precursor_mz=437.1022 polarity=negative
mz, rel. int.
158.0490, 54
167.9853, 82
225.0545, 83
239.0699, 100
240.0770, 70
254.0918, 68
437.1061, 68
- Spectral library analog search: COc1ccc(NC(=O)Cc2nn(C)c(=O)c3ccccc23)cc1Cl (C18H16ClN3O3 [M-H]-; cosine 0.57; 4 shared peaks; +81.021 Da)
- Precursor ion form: [M-H]-
- Candidate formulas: C22H19ClN4O4 (0.0 ppm), C14H29Cl2FN4O2S2 (+0.4 ppm), C27H18O6 (-2.0 ppm), C25H17F3O4 (+3.6 ppm), C24H19FO7 (-4.6 ppm); 148 CHNOPSFCl formulas within 5 ppm
- Anyone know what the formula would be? C22H19ClN4O4
- Formula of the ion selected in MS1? C22H18ClN4O4-
- Translate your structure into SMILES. COc1ccc(-c2cc3c(=O)n(CC(=O)Nc4cc(Cl)ccc4OC)ccn3n2)cc1
- MS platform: Orbitrap ID-X
- Energy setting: stepped or merged NCE 20/45/60
